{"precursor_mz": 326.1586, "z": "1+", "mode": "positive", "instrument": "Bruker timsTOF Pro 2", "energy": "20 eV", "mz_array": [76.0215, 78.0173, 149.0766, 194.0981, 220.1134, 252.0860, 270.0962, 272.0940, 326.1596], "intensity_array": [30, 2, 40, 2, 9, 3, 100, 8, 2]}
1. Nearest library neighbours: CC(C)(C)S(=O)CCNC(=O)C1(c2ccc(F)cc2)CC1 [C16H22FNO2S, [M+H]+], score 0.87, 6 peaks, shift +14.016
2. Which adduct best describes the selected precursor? [M+H]+
3. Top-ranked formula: C17H24FNO2S
4. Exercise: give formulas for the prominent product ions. 270.0962 C13H17FNO2S+; 149.0766 C10H10F+; 76.0215 C2H6NS+
5. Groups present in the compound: amide, benzene ring, aryl fluoride
6. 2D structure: CC(C)(C)S(=O)CCNC(=O)C1(c2cccc(F)c2)CCC1
